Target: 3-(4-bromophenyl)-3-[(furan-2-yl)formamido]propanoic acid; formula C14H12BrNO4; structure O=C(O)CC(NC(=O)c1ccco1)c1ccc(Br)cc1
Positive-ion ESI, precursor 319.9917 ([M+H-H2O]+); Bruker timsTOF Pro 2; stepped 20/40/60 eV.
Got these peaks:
Dominant [>30%]: 95.0138 [C5H3O2+] 102.0482 [C8H6+] | Intermediate [5-30%]: 277.9796 94.0294 [C5H4NO+] 280.9845 184.9629
